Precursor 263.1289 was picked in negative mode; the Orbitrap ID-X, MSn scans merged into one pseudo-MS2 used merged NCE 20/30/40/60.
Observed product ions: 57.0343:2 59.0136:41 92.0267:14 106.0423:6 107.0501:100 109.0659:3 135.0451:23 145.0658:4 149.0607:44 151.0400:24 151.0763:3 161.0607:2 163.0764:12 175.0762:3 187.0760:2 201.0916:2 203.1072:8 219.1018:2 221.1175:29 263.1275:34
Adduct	[M-H]-
Formula	C15H20O4
Class	Lipids and lipid-like molecules > Prenol lipids > Sesquiterpenoids
Smiles	Cc1ccc(C(C)(O)C(=O)C=CC(C)(C)O)c(O)c1
Name	Ligustiphenol
